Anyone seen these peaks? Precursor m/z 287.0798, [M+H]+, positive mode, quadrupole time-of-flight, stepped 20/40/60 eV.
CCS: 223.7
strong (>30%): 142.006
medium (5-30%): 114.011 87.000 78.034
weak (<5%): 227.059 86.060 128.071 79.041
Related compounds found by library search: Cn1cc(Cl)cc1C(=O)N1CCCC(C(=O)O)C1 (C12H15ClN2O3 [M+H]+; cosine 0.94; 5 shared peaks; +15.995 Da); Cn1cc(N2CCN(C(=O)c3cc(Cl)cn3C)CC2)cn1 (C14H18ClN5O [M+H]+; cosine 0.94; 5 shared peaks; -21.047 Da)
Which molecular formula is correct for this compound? C12H15ClN2O4
Main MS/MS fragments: 227.059 C10H12ClN2O2+; 142.006 C6H5ClNO+; 114.011 C5H5ClN+; 86.060 C4H8NO+; 78.034 C5H4N+
Tentative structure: Cn1cc(Cl)cc1C(=O)N1CCOCC1CC(=O)O
